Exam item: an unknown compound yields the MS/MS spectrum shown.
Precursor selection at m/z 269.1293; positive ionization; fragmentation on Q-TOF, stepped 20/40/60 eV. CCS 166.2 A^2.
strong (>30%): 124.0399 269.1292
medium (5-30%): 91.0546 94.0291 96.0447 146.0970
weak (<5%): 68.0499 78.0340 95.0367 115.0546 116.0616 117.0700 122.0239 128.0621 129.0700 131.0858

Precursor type [M+H]+; M(neutral) = 269.1293 - 1.0073 = 268.1220 Da.
Filtering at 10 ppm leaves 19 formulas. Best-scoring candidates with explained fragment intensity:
C13H17FN2O3 -1.1 ppm, 100%
C8H18ClFN6O +2.1 ppm, 70%
C16H16N2O2 +3.2 ppm, 100%
C9H13FN8O +8.9 ppm, 53%
C13H20N2O2S -9.4 ppm, 100%
Tied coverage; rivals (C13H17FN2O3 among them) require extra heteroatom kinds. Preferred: C16H16N2O2, +3.2 ppm, RDBE 10.
What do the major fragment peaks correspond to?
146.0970 C10H12N+, loss of C6H5NO2
124.0399 C6H6NO2+, loss of C10H11N
96.0447 C5H6NO+, loss of C11H11NO
94.0291 C5H4NO+, loss of C11H13NO
91.0546 C7H7+, loss of C9H10N2O2; benzyl/tropylium
Fragments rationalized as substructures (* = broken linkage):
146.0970 *N1CCC(c2ccccc2)C1
124.0399 *C(=O)c1cncc(O)c1
96.0447 *c1cncc(O)c1
94.0291 *c1cncc(O)c1
All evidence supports C16H16N2O2 with the connectivity O=C(c1cncc(O)c1)N1CCC(c2ccccc2)C1.
